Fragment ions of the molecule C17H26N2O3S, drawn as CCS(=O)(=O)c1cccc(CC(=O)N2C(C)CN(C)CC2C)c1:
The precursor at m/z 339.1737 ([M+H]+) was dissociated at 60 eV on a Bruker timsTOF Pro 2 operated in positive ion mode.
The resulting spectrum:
72.0809=84.7 [C4H10N+] 84.0808=39.6 [C5H10N+] 89.0388=41.5 [C7H5+] 90.0465=100.0 [C7H6+] 91.0542=46.8 [C7H7+] 129.1390=54.1 [C7H17N2+] 155.0166=83.3 [C7H7O2S+] 183.0478=85.4 [C9H11O2S+].
Ion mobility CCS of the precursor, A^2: 178.4
